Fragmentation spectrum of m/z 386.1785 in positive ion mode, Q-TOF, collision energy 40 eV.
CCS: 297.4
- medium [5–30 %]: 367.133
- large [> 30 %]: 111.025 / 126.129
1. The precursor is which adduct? [M+H]+
2. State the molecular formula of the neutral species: C19H28FNO4S
3. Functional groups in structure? sulfonamide; benzene ring; aryl fluoride
4. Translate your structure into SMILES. CC(C)C(C)N(C1CC1)S(=O)(=O)c1ccc(OC2CCOCC2)c(F)c1
